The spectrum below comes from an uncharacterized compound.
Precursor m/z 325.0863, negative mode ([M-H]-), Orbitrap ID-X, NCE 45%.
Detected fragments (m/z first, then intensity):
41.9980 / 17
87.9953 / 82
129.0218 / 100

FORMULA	C17H15ClN4O
GROUPS	amide; benzene ring; pyrazole; aryl chloride
SMILES	Cc1nn(C)c(C(=O)NN=Cc2cccc3ccccc23)c1Cl
